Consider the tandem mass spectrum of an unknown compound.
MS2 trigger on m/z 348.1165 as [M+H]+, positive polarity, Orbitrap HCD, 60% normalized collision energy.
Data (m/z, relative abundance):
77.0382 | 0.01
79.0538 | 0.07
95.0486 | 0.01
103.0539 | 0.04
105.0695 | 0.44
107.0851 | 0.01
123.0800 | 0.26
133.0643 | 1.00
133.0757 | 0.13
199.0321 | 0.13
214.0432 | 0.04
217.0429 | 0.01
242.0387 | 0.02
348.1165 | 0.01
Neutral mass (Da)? 347.1092
Deduce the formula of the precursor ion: C20H18N3OS+
Annotate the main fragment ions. 214.0432 C11H8N3S+; 199.0321 C11H7N2S+; 133.0643 C9H9O+; 105.0695 C8H9+; 79.0538 C6H7+
Formula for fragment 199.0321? C11H7N2S+
Interpret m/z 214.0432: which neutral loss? C9H10O
Molecular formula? C20H17N3OS
Determine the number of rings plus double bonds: 14
Which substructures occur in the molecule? amide; benzene ring; imidazole; thiazole
Any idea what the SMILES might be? Cc1ccc(C(=O)Nc2cccc(-c3cn4ccsc4n3)c2)cc1C
